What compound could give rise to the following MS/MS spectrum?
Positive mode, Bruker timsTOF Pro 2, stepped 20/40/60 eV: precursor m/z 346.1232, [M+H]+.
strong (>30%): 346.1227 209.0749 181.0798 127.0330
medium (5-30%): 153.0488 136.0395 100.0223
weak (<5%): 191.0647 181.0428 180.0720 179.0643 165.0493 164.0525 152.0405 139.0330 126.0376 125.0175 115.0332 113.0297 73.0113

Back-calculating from [M+H]+, 346.1232 - 1.0073 yields a neutral mass of 345.1159 Da.
Within 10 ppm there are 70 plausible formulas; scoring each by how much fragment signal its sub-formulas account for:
C14H20FN3O4S +0.2 ppm, 100%
C10H19N9OS2 +1.5 ppm, 100%
C17H19N3O3S +3.5 ppm, 100%
C15H16FN7S -3.7 ppm, 100%
Equally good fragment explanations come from C17H19N3O3S and C10H19N9OS2. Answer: C17H19N3O3S, with +3.5 ppm error and RDBE 10.
Annotated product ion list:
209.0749 C10H13N2OS+, loss of C7H7NO2
191.0647 C10H11N2S+, loss of C7H9NO3
181.0798 C9H13N2S+, loss of C8H7NO3
180.0720 C9H12N2S+, loss of C8H8NO3
165.0493 C8H9N2S+, loss of C9H11NO3
153.0488 C7H9N2S+, loss of C10H11NO3
136.0395 C7H6NO2+, loss of C10H14N2OS
127.0330 C5H7N2S+, loss of C12H13NO3
100.0223 C4H6NS+, loss of C13H14N2O3
Annotation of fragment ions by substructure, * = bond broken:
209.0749 *C(=O)C1CCN(c2ncc(C)s2)CC1
181.0798 *C1CCN(c2ncc(C)s2)CC1
180.0720 *C1CCN(c2ncc(C)s2)CC1
165.0493 *c1cnc(N2CCC(*)CC2)s1
Identity: N-(1,3-dioxaindan-5-yl)-1-(5-methyl-1,3-thiazol-2-yl)piperidine-4-carboxamide, C17H19N3O3S, structure Cc1cnc(N2CCC(C(=O)Nc3ccc4c(c3)OCO4)CC2)s1.
